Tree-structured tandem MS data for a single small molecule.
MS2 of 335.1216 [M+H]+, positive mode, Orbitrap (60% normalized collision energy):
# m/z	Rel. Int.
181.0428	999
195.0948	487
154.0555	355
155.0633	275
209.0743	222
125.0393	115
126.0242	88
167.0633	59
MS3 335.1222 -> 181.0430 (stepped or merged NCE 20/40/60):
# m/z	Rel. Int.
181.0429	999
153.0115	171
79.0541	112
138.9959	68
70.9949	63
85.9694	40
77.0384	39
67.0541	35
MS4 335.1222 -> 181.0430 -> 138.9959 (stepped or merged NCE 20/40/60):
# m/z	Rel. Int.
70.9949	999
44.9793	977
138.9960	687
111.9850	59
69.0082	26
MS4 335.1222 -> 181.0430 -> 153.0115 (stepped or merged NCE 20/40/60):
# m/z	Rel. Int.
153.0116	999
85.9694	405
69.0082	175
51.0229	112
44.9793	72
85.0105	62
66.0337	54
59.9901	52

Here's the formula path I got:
C17H20FN2O2S+ -(C9H11FO)-> C8H9N2OS+ -(C3H6)-> C5H3N2OS+
C17H20FN2O2S+ -(C9H11FO)-> C8H9N2OS+ -(C2H4)-> C6H5N2OS+
Question: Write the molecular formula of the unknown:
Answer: C17H19FN2O2S
Question: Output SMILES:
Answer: CCC(Oc1ccc(F)cc1)C(=O)Nc1nc2c(s1)CCCC2
